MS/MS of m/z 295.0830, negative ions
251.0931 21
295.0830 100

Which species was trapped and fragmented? [M-H]-
Monoisotopic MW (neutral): 296.0909
Candidate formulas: C13H14F2N4S (-1.5 ppm), C10H12F4N4O2 (+2.2 ppm), C15H12N4O3 (-2.2 ppm), C12H18F2O4S (+3.0 ppm), C8H18ClN6O2P (-4.9 ppm); 21 CHNOPSFCl formulas within 5 ppm
Candidate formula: C15H12N4O3
Main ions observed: 251.0931 C14H11N4O-
Structure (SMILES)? O=C(O)c1cccc(CNC(=O)c2ccc3n[nH]nc3c2)c1
Instrument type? Orbitrap ID-X
Collision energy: NCE 20%
